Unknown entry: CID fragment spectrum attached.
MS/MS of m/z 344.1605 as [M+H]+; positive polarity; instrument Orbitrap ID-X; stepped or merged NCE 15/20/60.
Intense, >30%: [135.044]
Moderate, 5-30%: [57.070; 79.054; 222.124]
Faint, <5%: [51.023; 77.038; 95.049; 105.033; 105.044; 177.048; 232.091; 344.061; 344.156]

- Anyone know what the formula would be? C18H21N3O4
- Output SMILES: n1oc(C2CC(=O)N(Cc3ccc4c(c3)OCO4)C2)nc1C(C)(C)C
